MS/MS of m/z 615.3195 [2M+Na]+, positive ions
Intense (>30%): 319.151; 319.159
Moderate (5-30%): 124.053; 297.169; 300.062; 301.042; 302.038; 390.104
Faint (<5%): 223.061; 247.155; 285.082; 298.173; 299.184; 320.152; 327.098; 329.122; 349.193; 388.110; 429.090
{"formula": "C17H20N4O", "smiles": "Cn1cc(NC(=O)N2CC3(CCC3)C2c2ccccc2)cn1", "instrument": "Bruker timsTOF Pro 2", "collision_energy": "40 eV", "ccs": "247.0"}
